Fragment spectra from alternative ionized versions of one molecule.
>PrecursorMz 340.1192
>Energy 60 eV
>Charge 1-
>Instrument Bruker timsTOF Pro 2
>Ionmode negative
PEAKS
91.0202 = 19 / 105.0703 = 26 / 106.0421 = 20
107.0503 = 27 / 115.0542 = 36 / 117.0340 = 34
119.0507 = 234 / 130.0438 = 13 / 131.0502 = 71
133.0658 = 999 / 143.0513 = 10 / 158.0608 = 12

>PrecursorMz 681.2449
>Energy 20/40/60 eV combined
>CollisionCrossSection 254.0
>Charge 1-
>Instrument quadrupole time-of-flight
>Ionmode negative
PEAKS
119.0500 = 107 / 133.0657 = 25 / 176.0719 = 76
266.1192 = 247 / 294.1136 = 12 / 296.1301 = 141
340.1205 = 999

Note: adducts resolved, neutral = 341.1265 from 340.1192 as [M-H]-; 341.1261 from 681.2449 as [2M-H]-.
1. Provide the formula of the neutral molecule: C19H19NO5
2. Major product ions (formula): from the [2M-H]- precursor, 340.1205 C19H18NO5-, 296.1301 C18H18NO3-, 266.1192 C17H16NO2-, 176.0719 C10H10NO2-, 119.0500 C8H7O-
3. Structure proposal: COc1ccc(CNC(=O)C2CCOc3ccccc32)cc1C(=O)O
